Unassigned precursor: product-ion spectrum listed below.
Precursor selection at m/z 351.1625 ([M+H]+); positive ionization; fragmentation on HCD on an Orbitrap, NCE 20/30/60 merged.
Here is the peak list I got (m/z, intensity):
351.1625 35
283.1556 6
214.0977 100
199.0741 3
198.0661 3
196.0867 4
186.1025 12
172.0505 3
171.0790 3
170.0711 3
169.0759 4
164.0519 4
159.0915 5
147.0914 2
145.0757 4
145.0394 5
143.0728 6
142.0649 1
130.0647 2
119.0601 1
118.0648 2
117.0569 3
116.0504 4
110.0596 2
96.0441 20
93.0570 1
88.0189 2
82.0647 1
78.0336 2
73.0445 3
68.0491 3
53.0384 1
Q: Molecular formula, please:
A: C17H20F2N4O2
Q: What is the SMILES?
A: c1(C(=O)N2CCC(OC(F)F)C2)cnn(-c2ccccn2)c1C(C)C
